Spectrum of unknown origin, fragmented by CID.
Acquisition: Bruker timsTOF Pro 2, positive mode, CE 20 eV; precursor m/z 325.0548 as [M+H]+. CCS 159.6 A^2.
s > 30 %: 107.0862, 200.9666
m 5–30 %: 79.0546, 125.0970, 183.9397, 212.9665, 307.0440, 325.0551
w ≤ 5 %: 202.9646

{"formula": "C14H17BrN2O2", "smiles": "C1CCCC12C(O)CCN2C(=O)c1ncccc1Br"}
